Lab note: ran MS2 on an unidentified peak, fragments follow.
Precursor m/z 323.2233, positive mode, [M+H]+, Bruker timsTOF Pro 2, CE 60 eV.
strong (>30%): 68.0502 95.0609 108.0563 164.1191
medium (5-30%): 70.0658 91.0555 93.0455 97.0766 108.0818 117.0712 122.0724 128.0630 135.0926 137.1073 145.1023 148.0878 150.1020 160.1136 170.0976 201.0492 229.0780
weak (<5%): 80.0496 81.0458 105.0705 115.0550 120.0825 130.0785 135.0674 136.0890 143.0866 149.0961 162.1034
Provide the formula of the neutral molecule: C20H26N4
Compound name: N-{[2-(pyrrolidin-1-yl)pyrimidin-5-yl]methyl}-6,7,8,9-tetrahydro-5H-benzo[7]annulen-5-amine
Canonical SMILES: c1ccc2c(c1)CCCCC2NCc1cnc(N2CCCC2)nc1
